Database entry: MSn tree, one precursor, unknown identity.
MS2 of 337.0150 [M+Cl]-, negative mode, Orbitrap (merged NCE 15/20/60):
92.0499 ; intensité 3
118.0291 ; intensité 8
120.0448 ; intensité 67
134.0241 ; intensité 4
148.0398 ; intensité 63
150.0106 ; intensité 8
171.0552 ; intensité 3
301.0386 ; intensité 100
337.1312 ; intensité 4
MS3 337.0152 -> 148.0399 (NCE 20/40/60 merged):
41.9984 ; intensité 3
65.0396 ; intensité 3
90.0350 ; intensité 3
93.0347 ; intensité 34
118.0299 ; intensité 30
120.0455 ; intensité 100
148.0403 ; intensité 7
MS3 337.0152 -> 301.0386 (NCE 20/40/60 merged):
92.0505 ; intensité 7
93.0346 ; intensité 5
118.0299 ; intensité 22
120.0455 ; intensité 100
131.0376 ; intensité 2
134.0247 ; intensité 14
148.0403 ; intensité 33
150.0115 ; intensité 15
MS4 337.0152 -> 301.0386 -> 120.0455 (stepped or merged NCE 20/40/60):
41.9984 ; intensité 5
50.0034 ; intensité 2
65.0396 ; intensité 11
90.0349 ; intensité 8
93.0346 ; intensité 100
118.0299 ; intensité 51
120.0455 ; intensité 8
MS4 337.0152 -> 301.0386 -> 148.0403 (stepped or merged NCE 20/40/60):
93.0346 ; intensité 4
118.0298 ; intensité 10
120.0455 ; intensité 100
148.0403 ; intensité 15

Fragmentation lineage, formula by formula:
C15H11Cl2N2O3- -(C7H5Cl2NO)-> C8H6NO2-
C15H11Cl2N2O3- -(ClH)-> C15H10ClN2O3- -(C8H4ClNO2)-> C7H6NO-
C15H11Cl2N2O3- -(ClH)-> C15H10ClN2O3- -(C7H4ClNO)-> C8H6NO2-
FORMULA	C15H11ClN2O3
SMILES	O=C(Cn1c(=O)oc2ccccc21)Nc1ccc(Cl)cc1
NAME	N-(4-Chloro-phenyl)-2-(2-oxo-benzooxazol-3-yl)-acetamide
